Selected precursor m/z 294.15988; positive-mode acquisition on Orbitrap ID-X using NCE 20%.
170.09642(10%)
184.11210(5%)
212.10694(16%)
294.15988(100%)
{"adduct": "[M+H]+", "neutral_mass": "293.1528", "formula": "C18H19N3O", "smiles": "Cc1nccn1CC1CCc2c(c3ccccc3n2C)C1=O", "name": "ondansetron"}
